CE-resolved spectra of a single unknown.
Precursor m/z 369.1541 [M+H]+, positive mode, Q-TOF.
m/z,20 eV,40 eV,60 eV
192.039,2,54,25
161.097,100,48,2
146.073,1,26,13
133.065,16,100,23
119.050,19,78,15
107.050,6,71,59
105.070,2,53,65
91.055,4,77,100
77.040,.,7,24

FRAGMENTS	192.039 C6H5F3N3O+; 133.065 C9H9O+; 119.050 C8H7O+; 107.050 C7H7O+; 105.070 C8H9+
FORMULA	C17H19F3N4O2
SMILES	O=C(NCc1ccccc1OC1CCC1)Nc1ccn(CC(F)(F)F)n1
NAME	1-[(2-cyclobutoxyphenyl)methyl]-3-[1-(2,2,2-trifluoroethyl)-1H-pyrazol-3-yl]urea
